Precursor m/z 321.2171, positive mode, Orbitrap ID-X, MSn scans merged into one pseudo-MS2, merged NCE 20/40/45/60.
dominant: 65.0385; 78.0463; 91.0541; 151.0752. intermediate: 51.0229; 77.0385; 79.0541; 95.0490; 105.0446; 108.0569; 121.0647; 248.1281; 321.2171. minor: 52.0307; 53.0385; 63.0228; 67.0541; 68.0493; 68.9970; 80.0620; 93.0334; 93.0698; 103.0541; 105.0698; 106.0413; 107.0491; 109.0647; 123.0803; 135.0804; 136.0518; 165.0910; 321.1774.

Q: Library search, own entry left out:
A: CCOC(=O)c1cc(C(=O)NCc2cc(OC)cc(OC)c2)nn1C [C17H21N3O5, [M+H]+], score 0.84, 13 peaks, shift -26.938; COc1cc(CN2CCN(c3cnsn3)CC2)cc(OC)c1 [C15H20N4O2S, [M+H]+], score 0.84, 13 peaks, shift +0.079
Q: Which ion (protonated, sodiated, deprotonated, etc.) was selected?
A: [M+H]+
Q: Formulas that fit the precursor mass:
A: C18H28N2O3 (-0.5 ppm), C12H29N6O2P (+2.7 ppm), C18H31ClF2 (+5.0 ppm); 8 CHNOPSFCl formulas within 5 ppm
Q: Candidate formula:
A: C18H28N2O3
Q: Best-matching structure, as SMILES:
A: COc1cc(CN2CCC(C(=O)NC(C)(C)C)C2)cc(OC)c1
Q: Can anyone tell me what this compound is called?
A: N-tert-butyl-1-[(3,5-dimethoxyphenyl)methyl]pyrrolidine-3-carboxamide
